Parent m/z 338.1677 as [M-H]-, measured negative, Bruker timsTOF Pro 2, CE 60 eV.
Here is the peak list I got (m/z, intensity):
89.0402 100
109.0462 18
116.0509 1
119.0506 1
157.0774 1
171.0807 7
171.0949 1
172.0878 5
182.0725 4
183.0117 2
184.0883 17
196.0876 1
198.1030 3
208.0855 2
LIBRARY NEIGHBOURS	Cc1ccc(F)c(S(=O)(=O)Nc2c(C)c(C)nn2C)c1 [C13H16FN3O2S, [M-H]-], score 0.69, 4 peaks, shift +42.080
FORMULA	C20H22FN3O
FRAGMENTS	184.0883 C11H10N3-; 182.0725 C11H8N3-; 172.0878 C10H10N3-; 109.0462 C7H6F-; 89.0402 C7H5-
GROUPS	alcohol, benzene ring, pyrazole, aryl fluoride
SMILES	Cc1ccccc1-c1cc(NCc2cccc(C)c2F)n(CCO)n1
